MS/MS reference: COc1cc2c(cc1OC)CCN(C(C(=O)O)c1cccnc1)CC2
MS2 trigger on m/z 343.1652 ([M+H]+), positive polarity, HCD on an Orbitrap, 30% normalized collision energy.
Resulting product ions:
ion 165.091: 60.8 "C10H13O2+"
ion 178.099: 12.3 "C11H14O2+"
ion 179.094: 16.5 "C10H13NO2+"
ion 206.118: 16.0 "C12H16NO2+"
ion 207.125: 100.0 "C12H17NO2+"
ion 297.160: 10.3 "C18H21N2O2+"
ion 299.176: 13.4 "C18H23N2O2+"
ion 343.165: 8.7 "C19H23N2O4+"
